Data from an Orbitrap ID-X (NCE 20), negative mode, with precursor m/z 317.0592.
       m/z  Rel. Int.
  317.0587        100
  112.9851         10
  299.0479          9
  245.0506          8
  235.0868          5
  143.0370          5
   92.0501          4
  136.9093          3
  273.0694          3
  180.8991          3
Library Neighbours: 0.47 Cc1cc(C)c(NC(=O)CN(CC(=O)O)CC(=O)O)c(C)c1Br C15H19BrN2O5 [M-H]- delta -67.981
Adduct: [M-H]-
Formula: C15H14N2O4S
Fragments: 299.0479 C15H11N2O3S-; 92.0501 C6H6N-
Neutral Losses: H2O (water) to 299.0479
Rdbe: 10
Class: Phenylpropanoids and polyketides > Cinnamic acids and derivatives
Smiles: O=C(C=Cc1cccc(S(=O)(=O)Nc2ccccc2)c1)NO
Name: Belinostat
